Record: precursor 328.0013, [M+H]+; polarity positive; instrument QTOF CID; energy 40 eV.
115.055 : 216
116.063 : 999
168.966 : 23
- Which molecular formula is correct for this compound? C13H14BrNO2S
- Which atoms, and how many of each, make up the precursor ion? C13H15BrNO2S+
- Substructures: sulfonamide; benzene ring; aryl bromide; alkyne
- Deduced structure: C#CCN(C)S(=O)(=O)C1CC1c1ccccc1Br
- Name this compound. rac-(1R,2S)-2-(2-bromophenyl)-N-methyl-N-(prop-2-yn-1-yl)cyclopropane-1-sulfonamide
